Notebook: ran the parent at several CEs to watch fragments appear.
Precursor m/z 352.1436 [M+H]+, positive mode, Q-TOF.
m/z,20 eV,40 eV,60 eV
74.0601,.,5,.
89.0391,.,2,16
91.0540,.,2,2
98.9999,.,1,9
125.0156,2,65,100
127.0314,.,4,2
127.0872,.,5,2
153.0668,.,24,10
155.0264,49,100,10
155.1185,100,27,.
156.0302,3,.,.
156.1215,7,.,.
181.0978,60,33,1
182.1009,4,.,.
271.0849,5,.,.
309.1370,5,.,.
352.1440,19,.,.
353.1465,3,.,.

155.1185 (C8H15N2O+) dominates at low energy and 125.0156 (C7H6Cl+) at high energy.
formula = C17H22ClN3O3
smiles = COc1cc(Cl)ccc1CNC(=O)N1CC(NC(=O)C2CCC2)C1
